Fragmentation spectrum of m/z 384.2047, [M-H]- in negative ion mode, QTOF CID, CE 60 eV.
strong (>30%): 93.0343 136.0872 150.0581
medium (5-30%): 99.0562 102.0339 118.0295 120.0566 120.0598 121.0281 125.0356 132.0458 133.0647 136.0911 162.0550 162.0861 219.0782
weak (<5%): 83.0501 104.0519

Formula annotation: C20H27N5O3. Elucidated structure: c1(C(=O)NCC(=O)N2CCn3c(C(C)C)nnc3C2C)ccccc1OCC.
